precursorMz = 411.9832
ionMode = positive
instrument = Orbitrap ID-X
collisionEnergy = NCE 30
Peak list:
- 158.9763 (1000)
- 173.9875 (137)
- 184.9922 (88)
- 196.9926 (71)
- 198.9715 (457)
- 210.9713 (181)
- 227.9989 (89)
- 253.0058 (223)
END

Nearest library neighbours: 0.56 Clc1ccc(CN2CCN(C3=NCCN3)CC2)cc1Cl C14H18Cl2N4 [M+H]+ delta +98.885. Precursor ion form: [M+H]+. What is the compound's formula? C19H13Cl4NO. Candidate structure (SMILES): O=C1C(=Cc2ccc(Cl)c(Cl)c2)CNCC1=Cc1ccc(Cl)c(Cl)c1.
